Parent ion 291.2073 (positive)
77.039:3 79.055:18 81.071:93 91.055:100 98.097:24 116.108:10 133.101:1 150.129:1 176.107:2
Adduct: [M+H]+. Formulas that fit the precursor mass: C10H26N8S (-0.3 ppm), C14H27FN2O3 (-1.9 ppm), C17H26N2O2 (+2.1 ppm), C16H31ClO2 (-4.3 ppm); 8 CHNOPSFCl formulas within 10 ppm. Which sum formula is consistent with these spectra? C17H26N2O2. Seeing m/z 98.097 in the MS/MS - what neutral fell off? C11H15NO2. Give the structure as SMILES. CCC(CNC(=O)NCC1CCC(O)C1)c1ccccc1. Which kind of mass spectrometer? Bruker timsTOF Pro 2. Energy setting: 40 eV. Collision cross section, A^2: 169.4.
